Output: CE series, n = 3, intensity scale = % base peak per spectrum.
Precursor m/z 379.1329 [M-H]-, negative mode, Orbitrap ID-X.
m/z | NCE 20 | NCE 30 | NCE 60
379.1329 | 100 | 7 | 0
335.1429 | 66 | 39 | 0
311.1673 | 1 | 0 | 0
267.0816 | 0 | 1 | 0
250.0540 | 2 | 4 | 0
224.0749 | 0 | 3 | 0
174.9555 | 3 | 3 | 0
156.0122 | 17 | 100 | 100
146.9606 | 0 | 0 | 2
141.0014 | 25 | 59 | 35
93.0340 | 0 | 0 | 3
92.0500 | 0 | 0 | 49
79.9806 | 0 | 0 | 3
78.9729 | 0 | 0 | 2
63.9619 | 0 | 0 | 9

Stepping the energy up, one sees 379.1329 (C18H23N2O5S-) lose its lead to 156.0122 (C6H6NO2S-).
Assign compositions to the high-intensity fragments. 335.1429 C17H23N2O3S-, 156.0122 C6H6NO2S-, 141.0014 C6H5O2S-, 92.0500 C6H6N-
Best-fit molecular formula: C18H24N2O5S
Resolved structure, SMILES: C=CCC(C)NC(=O)C1CCN(S(=O)(=O)c2ccc(C(=O)O)cc2)CC1
